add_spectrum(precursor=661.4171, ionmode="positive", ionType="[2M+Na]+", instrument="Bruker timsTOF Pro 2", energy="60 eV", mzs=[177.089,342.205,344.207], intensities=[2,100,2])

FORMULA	C19H29NO3
FRAGMENTS	342.205 C19H29NNaO3+
SMILES	COc1ccccc1CN(C)C(=O)CC1CCOC(C(C)C)C1
